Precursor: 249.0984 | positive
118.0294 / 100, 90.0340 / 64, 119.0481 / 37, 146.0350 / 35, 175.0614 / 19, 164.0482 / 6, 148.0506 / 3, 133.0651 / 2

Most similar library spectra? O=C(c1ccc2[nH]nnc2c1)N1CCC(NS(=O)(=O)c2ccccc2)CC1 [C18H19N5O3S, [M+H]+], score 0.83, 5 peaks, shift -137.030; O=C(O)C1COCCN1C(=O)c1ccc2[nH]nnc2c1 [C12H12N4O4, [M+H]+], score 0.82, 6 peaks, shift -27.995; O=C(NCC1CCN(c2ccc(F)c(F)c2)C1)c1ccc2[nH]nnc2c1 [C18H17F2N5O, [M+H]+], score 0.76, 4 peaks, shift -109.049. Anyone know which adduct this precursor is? [M+H]+. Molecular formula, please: C11H12N4O3. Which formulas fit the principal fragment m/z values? 175.0614 C8H7N4O+, 146.0350 C7H4N3O+. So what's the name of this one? 3-[(1H-1,2,3-benzotriazol-5-yl)formamido]-2-methylpropanoic acid. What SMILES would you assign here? CC(CNC(=O)c1ccc2[nH]nnc2c1)C(=O)O. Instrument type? Bruker timsTOF Pro 2. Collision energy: 40 eV. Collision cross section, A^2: 157.6.
